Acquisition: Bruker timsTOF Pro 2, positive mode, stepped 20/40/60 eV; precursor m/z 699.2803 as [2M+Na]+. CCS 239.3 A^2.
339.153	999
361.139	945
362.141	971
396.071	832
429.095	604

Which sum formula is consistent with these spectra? C17H20F2N2O3
